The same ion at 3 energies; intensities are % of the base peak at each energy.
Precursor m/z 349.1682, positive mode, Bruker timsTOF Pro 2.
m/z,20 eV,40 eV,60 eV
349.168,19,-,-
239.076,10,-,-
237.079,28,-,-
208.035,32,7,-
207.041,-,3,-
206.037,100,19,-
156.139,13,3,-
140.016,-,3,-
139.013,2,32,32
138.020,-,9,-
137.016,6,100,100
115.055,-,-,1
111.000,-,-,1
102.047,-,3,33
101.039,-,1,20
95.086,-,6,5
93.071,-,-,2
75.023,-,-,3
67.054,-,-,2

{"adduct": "[M+H]+", "fragments": "237.079 C12H14ClN2O+, 206.037 C11H9ClNO+, 156.139 C9H18NO+", "formula": "C19H25ClN2O2", "smiles": "C1CC(C)CC1(CO)N(C)Cc1nc(C)c(-c2ccc(Cl)cc2)o1"}
